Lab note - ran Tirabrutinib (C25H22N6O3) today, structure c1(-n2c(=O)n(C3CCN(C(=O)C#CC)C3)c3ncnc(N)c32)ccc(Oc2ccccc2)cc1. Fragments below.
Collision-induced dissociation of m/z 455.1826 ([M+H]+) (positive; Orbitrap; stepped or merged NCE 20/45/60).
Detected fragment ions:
peak_mz | 67.018 | 68.049 | 69.033 | 70.065 | 96.044 | 123.030 | 136.076 | 150.041 | 183.043 | 184.075 | 197.060 | 210.053 | 226.072 | 227.080 | 320.114 | 360.144 | 372.145 | 389.171 | 415.151 | 455.182
Abund | 45 | 4 | 4 | 41 | 4 | 10 | 65 | 22 | 3 | 3 | 3 | 2 | 25 | 24 | 100 | 3 | 4 | 3 | 5 | 71
